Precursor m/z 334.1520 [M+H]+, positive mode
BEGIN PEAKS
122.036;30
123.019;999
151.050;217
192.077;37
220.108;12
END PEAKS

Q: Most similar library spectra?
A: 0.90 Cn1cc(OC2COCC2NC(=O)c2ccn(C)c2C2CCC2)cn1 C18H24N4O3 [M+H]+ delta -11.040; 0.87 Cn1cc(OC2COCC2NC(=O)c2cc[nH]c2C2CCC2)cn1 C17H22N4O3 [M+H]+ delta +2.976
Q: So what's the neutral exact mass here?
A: 333.1437
Q: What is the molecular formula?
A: C15H19N5O4
Q: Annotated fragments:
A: 192.077 C9H10N3O2+; 151.050 C7H7N2O2+; 123.019 C5H3N2O2+
Q: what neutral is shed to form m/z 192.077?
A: C6H10N2O2
Q: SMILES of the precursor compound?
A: Cn1cc(OC2COCC2NC(=O)c2cnn3c2OCCC3)cn1
Q: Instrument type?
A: Bruker timsTOF Pro 2
Q: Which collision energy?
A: 60 eV
